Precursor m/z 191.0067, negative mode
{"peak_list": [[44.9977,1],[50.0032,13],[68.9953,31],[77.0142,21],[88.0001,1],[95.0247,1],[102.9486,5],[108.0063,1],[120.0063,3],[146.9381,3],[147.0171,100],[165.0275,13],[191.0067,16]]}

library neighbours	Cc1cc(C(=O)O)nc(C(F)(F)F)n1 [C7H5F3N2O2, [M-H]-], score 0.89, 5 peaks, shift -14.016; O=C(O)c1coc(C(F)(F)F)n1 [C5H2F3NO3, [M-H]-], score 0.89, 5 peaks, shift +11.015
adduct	[M-H]-
candidate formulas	C11H6ClF (-1.2 ppm), C9H2F2N2O (+2.4 ppm), C6H3F3N2O2 (-3.6 ppm)
formula	C6H3F3N2O2
fragments	147.0171 C5H2F3N2-, 77.0142 C4HN2-, 68.9953 CF3-
neutral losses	CO2 (carbon dioxide) to 147.0171
smiles	n1ccc(C(F)(F)F)nc1C(=O)O
instrument	Orbitrap ID-X
collision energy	NCE 15/20/60 merged
